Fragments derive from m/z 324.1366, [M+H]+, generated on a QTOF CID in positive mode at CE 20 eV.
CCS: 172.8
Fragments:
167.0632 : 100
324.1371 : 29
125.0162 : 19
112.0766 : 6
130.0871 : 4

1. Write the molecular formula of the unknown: C17H22ClNO3
2. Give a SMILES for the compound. N1(C(=O)C(C)(C)Cc2cccc(Cl)c2)CCC(C(=O)O)CC1
